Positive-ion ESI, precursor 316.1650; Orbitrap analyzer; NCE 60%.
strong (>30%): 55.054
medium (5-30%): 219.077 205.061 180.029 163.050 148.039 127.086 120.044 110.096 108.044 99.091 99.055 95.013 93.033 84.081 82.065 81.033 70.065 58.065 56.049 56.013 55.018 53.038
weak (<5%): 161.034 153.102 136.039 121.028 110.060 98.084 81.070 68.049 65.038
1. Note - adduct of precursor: [M+H]+
2. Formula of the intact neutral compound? C17H21N3O3
3. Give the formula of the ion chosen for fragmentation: C17H22N3O3+
4. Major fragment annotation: 58.065 C3H8N+, 56.049 C3H6N+, 55.054 C4H7+
5. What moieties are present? amide; tertiary amine; furan
6. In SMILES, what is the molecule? O=C(c1cc(-c2ccco2)on1)N1CCCN(C2CCC2)CC1
